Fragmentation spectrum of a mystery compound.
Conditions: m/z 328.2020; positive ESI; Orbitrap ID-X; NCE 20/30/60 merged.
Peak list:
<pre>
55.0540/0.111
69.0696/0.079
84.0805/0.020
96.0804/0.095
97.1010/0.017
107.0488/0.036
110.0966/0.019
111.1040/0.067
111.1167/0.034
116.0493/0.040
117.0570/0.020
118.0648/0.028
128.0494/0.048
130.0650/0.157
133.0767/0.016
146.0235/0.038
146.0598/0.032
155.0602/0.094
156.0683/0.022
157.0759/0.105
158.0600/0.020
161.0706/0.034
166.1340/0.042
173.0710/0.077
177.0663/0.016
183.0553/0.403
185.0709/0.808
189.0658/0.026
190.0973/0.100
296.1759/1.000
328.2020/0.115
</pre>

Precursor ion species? [M+H]+
Mass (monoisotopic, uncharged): 327.1947
Molecular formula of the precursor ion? C19H26N3O2+
Which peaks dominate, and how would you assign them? 296.1759 C18H22N3O+, 190.0973 C10H12N3O+, 185.0709 C11H9N2O+, 183.0553 C11H7N2O+, 157.0759 C10H9N2+, 155.0602 C10H7N2+, 96.0804 C6H10N+, 55.0540 C4H7+
Which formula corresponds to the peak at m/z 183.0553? C11H7N2O+
Neutral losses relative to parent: CH4O (methanol) to 296.1759
Proposed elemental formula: C19H25N3O2
What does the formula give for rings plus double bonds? 9
Please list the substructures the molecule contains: amide; methoxy; benzene ring; piperidine; pyrazole
Give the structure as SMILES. COCc1c(C(=O)N2CC(C)CC(C)C2)cnn1-c1ccccc1
